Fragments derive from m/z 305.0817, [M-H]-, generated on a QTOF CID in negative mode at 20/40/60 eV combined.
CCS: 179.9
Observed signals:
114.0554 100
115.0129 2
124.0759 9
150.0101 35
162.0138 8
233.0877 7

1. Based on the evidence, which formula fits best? C14H15ClN4O2
2. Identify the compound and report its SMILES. c1(CN2CCCC2C(=O)O)cn(-c2ccc(Cl)cc2)nn1
